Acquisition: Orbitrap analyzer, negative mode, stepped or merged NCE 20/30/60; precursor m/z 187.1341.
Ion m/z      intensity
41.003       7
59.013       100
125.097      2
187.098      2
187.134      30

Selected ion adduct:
[M-H]-
Formula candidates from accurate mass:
C10H20O3 (+0.7 ppm)
Which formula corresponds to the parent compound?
C10H20O3
Annotate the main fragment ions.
59.013 C2H3O2-, 41.003 C2HO-
Diagnostic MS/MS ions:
59.013 = acetate or sugar cross-ring ion
Index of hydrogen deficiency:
1
Assigned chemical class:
Hydroxy acids and derivatives
To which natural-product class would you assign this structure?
Fatty acids > Fatty Acids and Conjugates > Hydroxy fatty acids
Molecule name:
3-hydroxydecanoic acid
What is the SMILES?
CCCCCCCC(O)CC(=O)O
